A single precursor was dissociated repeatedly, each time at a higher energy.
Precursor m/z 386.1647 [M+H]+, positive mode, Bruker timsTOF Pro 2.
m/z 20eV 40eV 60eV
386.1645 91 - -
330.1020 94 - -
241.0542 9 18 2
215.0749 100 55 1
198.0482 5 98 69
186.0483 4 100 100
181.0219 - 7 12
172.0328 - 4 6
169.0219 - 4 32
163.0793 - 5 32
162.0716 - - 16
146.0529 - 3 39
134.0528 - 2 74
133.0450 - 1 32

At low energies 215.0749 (C10H13ClFN2+) dominates the spectrum; 186.0483 (C9H10ClFN+) does so at high energies.
What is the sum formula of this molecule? C18H25ClFN3O3. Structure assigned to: 3-({[1-tert-butyl-2-(4-chloro-3-fluorophenyl)pyrrolidin-3-yl]carbamoyl}amino)propanoic acid. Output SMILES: CC(C)(C)N1CCC(NC(=O)NCCC(=O)O)C1c1ccc(Cl)c(F)c1.
